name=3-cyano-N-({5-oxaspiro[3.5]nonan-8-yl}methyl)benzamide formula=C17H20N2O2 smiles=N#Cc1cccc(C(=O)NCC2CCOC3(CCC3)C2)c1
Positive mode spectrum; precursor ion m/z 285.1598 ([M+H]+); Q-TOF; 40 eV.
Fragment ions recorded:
+++ [over 30%]	130.0296 [C8H4NO+]
++ [5 to 30%]	102.0343 [C7H4N+] 95.0859 [C7H11+] 93.0705 [C7H9+] 79.0549 [C6H7+] 77.0391 [C6H5+] 91.0552 [C7H7+] 67.0547 [C5H7+]
